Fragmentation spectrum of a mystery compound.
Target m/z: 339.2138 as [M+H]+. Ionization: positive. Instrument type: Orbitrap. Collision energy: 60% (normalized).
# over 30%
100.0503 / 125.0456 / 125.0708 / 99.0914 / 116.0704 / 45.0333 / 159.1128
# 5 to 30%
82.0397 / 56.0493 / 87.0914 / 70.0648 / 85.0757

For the [M+H]+ case the neutral comes to 339.2138 - 1.0073 = 338.2065 Da.
Within 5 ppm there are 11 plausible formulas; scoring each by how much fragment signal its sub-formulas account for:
C15H26N6O3 -0.3 ppm, 100%
C15H34N2O2S2 +1.0 ppm, 62%
C10H27ClN10O +2.2 ppm, 52%
C12H27FN6O4 -3.7 ppm, 69%
We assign C15H26N6O3, which fits the MS/MS peaks best (-0.3 ppm; RDBE = 6).
Reading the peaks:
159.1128 C7H15N2O2+, loss of C8H12N4O
125.0708 C6H9N2O+, loss of C9H18N4O2
125.0456 C4H5N4O+, loss of C11H22N2O2
116.0704 C5H10NO2+, loss of C10H17N5O
99.0914 C5H11N2+, loss of C10H16N4O3
82.0397 C3H4N3+, loss of C12H23N3O3
45.0333 C2H5O+, loss of C13H22N6O2
Possible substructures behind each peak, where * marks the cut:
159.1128 *N1CCN(C(=O)COC)CC1
125.0708 *CC(=O)N1CCN(*)CC1
125.0456 *C(=O)NCc1ncnn1*
82.0397 *Cc1ncnn1*
Formula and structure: C15H26N6O3; COCC(=O)N1CCN(C(=O)NCc2ncnn2C(C)(C)C)CC1
